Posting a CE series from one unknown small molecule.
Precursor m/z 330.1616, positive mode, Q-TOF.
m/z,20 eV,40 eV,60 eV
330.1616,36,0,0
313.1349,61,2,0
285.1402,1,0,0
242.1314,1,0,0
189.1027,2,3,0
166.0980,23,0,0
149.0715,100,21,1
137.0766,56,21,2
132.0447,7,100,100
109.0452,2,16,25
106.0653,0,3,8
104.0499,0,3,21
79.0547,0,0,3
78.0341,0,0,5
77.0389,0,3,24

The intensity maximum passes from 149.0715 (C8H9N2O+) at low energy to 132.0447 (C8H6NO+) at high energy.
1. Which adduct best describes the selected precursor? [M+H]+
2. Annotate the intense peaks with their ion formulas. 313.1349 C18H18FN2O2+, 166.0980 C8H12N3O+, 149.0715 C8H9N2O+, 137.0766 C9H10F+, 132.0447 C8H6NO+, 109.0452 C7H6F+, 104.0499 C7H6N+, 77.0389 C6H5+
3. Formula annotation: C18H20FN3O2
4. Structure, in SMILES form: CC(C)(C(=O)NCc1cccc(NC(N)=O)c1)c1ccccc1F
